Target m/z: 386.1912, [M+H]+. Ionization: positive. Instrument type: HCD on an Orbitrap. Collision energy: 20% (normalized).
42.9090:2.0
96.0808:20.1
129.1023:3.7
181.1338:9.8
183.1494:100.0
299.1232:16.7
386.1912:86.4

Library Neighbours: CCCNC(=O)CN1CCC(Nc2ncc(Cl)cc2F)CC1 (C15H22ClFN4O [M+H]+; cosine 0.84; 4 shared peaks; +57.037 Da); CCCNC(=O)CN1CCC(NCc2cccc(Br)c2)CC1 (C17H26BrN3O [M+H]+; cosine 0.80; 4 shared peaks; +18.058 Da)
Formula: C16H22F3N7O
Precursor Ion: C16H23F3N7O+
Fragments: 299.1232 C12H14F3N6+; 183.1494 C10H19N2O+; 181.1338 C10H17N2O+; 129.1023 C6H13N2O+; 96.0808 C6H10N+
Smiles: CCCNC(=O)CN1CCC(Nc2cc(C(F)(F)F)nc3ncnn23)CC1
